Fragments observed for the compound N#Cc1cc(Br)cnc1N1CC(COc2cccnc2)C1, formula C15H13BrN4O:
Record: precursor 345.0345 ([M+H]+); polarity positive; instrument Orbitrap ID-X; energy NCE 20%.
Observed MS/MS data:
BIG PEAKS (above 30% of base peak)	345.034
MID-SIZE PEAKS (5-30%)	96.044 / 249.997 / 148.075
SMALL PEAKS (below 5%)	136.076
